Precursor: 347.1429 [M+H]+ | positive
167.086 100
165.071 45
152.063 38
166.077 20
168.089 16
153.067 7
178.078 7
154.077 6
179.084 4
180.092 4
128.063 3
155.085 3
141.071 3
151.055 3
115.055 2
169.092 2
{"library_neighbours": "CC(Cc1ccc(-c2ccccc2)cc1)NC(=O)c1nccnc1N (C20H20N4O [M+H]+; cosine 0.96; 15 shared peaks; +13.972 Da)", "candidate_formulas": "C10H24ClFN6O2S (+0.6 ppm), C18H22N2O3S (+1.5 ppm), C15H26ClF3OS (+3.2 ppm), C10H21ClF2N6O3 (+7.1 ppm); 78 CHNOPSFCl formulas within 10 ppm", "formula": "C18H22N2O3S", "name": "N-(1-{[1,1'-biphenyl]-4-yl}propan-2-yl)-2-(methylsulfamoyl)acetamide", "smiles": "CNS(=O)(=O)CC(=O)NC(C)Cc1ccc(-c2ccccc2)cc1", "instrument": "Bruker timsTOF Pro 2", "collision_energy": "60 eV", "ccs": "182.0"}
